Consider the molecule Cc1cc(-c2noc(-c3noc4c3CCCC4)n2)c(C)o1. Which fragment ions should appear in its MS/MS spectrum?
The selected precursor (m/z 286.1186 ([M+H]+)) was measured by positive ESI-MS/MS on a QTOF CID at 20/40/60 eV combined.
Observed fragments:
strong | 258.1248 [C14H16N3O2+], 286.1194 [C15H16N3O3+]
medium | 77.0397 [C6H5+], 110.0622 [C6H8NO+], 124.0768 [C7H10NO+], 135.0570 [C7H7N2O+], 152.0828, 174.0942, 188.0967, 189.1023, 198.1007, 199.1007, 200.1081, 230.1243, 240.1142 [C14H14N3O+], 242.1299 [C14H16N3O+], 244.1086 [C13H14N3O2+]
